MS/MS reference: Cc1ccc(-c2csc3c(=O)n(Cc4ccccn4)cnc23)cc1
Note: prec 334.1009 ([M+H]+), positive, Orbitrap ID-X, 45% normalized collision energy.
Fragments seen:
# High (30-100%)
110.0600
# Mid (5-30%)
65.0385 92.0494 [C6H6N+] 291.0953 334.1011 [C19H16N3OS+]
# Low (0-5%)
200.0530 227.0639 [C13H11N2S+] 242.0507 [C13H10N2OS+]
